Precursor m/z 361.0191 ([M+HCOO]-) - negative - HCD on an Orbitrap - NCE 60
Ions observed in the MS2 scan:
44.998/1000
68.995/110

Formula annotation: C15H13BrN2O
Putative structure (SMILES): CC(=O)Nc1ccc2c(c1)c1cc(Br)ccc1n2C
